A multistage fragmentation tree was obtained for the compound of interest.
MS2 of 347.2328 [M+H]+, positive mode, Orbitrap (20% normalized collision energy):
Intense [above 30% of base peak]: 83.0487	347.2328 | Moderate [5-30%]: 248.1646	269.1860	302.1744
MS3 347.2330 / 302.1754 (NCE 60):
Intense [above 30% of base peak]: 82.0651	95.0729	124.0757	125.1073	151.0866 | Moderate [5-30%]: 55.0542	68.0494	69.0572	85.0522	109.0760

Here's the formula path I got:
C20H31N2O3+, minus C2H7N gives C18H24NO3+
formula: C20H30N2O3
smiles: CCN1CCN(C(=O)COc2cccc(C(C)C)c2)CC12CCOC2
